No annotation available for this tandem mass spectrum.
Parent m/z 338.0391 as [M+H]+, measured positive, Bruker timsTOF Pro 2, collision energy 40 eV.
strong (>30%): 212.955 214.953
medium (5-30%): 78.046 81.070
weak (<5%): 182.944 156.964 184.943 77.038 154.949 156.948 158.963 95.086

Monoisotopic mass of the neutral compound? 337.0314. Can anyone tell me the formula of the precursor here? C15H17BrNO3+. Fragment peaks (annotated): 212.955 C8H6BrO2+; 182.944 C7H4BrO+; 81.070 C6H9+; 78.046 C6H6+. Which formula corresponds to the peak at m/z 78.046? C6H6+. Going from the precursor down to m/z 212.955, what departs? C7H11NO. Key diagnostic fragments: 77.038 = phenyl. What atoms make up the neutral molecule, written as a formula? C15H16BrNO3. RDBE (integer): 8. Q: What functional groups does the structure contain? amide, benzene ring, aryl bromide. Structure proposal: O=C(NCc1cc(Br)c2c(c1)OCO2)C1CC=CCC1.
